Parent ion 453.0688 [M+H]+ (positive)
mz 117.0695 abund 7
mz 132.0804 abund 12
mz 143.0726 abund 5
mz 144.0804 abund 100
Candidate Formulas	C13H23ClF5O5PS (+0.6 ppm), C12H17ClN8O7S (-3.1 ppm), C20H21ClN2O4S2 (-3.5 ppm), C13H21Cl2F3N6S2 (+3.8 ppm), C21H16F3O6P (-4.7 ppm); 207 CHNOPSFCl formulas within 5 ppm
Formula	C20H21ClN2O4S2
Smiles	O=S1(=O)CC(NCCc2c[nH]c3ccccc23)C(S(=O)(=O)c2ccc(Cl)cc2)C1
Instrument	Orbitrap ID-X
Collision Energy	NCE 60%
